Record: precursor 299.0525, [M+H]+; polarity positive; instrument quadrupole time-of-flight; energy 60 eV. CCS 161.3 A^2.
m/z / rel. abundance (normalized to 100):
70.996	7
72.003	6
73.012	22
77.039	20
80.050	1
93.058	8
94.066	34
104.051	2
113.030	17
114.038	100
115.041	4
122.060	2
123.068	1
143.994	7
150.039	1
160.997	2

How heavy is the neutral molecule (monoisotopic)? 298.0446
Report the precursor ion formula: C12H15N2O3S2+
Which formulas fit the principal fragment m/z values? 114.038 C5H8NS+, 94.066 C6H8N+, 77.039 C6H5+
Identify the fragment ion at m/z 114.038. C5H8NS+
Mass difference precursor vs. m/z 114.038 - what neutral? C7H7NO3S
Are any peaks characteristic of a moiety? 77.039 = phenyl
Which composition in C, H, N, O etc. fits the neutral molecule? C12H14N2O3S2
rdbe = 7
Detected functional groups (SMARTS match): phenol, aniline nitrogen, sulfonamide, benzene ring, thiazole
2D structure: s1c(C)nc(C)c1S(=O)(=O)Nc1c(C)cccc1O
